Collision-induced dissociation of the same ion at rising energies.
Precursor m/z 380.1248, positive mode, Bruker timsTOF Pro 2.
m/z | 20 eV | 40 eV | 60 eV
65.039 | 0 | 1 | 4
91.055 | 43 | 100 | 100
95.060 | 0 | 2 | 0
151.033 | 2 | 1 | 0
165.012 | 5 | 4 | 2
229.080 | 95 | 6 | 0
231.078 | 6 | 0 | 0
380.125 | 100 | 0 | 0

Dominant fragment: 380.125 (C18H20F2N3O2S+) at low energy, 91.055 (C7H7+) at high energy.
ADDUCT: [M+H]+
FRAGMENTS: 229.080 C13H13N2S+; 91.055 C7H7+
FORMULA: C18H19F2N3O2S
SMILES: Cc1nn(Cc2ccccc2)c2sc(C(=O)NCCC(O)C(F)F)cc12
